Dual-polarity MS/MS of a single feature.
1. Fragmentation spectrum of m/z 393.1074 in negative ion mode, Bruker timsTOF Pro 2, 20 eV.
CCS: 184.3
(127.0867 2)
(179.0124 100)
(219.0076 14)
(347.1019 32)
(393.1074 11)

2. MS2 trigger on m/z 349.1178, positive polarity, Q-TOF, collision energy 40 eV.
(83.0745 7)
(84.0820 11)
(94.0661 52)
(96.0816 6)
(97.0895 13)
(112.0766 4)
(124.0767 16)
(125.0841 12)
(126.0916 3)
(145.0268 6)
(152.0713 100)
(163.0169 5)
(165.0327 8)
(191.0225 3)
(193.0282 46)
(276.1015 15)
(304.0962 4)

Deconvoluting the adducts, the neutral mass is 348.1092 from 393.1074 as [M+HCOO]-, 348.1105 from 349.1178 as [M+H]+.
FORMULA: C15H16F4N2O3
FRAGMENTS: from the [M+HCOO]- precursor, 347.1019 C15H15F4N2O3-, 219.0076 C9H3F4O2-, 179.0124 C7H3F4O-
SMILES: NC(=O)C1CCCN(C(=O)COc2ccc(F)c(C(F)(F)F)c2)C1
NAME: 1-{2-[4-fluoro-3-(trifluoromethyl)phenoxy]acetyl}piperidine-3-carboxamide
